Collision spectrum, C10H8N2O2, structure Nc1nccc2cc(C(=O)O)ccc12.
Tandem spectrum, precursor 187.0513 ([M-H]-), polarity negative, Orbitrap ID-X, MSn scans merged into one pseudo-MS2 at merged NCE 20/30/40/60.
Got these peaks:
| idx | Product m/z | RelativeIntensity | label |
| :-: | :-: | :-: | :-: |
| 1 | 143.0610 | 1.00 | C9H7N2- |
| 2 | 93.0343 | 0.13 |  |
| 3 | 116.0504 | 0.11 |  |
| 4 | 187.0507 | 0.05 | C10H7N2O2- |
| 5 | 141.0456 | 0.03 | C9H5N2- |
